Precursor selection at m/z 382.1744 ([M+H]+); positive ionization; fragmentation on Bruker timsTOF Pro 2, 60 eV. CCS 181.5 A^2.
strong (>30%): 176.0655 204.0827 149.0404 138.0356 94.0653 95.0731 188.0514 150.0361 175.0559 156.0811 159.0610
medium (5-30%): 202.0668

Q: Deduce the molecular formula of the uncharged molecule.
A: C19H22F3N3O2
Q: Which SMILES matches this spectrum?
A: FC1(F)CCCC1CNC(=O)N1CCC(c2noc3cc(F)ccc23)CC1
